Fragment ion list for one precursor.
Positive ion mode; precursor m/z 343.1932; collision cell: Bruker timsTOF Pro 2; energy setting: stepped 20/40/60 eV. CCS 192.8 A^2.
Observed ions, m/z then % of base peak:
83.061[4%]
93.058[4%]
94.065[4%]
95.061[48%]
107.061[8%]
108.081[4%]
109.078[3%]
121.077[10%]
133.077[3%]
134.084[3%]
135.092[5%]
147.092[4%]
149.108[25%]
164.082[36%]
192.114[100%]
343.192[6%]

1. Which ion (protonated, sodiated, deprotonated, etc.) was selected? [M+H]+
2. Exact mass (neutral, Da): 342.1856
3. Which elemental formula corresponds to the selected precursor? C19H24FN4O+
4. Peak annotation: 192.114 C10H14N3O+; 164.082 C8H10N3O+; 149.108 C9H13N2+; 147.092 C9H11N2+; 135.092 C8H11N2+; 107.061 C6H7N2+; 95.061 C5H7N2+; 94.065 C6H8N+
5. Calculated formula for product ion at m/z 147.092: C9H11N2+
6. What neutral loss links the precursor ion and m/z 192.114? C9H10FN
7. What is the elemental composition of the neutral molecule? C19H23FN4O
8. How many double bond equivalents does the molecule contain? 10
9. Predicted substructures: urea; benzene ring; piperidine; pyrazole; aryl fluoride
10. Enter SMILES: Cc1n[nH]cc1C1CCN(C(=O)NC2CC2c2cccc(F)c2)CC1
